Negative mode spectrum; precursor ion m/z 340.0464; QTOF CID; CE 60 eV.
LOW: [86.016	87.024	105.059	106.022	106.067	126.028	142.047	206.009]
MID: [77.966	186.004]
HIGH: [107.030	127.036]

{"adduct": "[M-H]-", "formula": "C15H13F2NO4S", "rdbe": "9", "groups": "carboxylic acid, aniline nitrogen, sulfonamide, benzene ring, aryl fluoride", "smiles": "Cc1cc(S(=O)(=O)Nc2cccc(C(=O)O)c2C)c(F)cc1F"}
